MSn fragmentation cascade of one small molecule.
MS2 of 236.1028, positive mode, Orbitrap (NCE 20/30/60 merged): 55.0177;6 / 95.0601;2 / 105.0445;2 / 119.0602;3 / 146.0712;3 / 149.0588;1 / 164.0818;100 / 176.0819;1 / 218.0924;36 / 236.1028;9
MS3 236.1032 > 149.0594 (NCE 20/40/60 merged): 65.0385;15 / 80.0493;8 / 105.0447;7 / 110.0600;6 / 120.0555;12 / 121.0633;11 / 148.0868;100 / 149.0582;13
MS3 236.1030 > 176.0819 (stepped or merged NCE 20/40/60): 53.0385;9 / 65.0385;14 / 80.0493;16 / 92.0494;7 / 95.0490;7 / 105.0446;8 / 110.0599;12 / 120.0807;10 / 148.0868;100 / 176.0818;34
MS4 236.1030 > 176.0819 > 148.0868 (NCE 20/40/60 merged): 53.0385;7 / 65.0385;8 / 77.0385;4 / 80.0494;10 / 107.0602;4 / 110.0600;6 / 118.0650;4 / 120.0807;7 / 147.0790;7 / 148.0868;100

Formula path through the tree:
C11H14N3O3+ -(C2H4O2)-> C9H10N3O+ -(CO)-> C8H10N3+
1. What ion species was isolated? [M+H]+
2. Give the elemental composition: C11H13N3O3
3. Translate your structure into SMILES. c1c2c(C)cc(=O)n(CCC(=O)O)c2nn1C
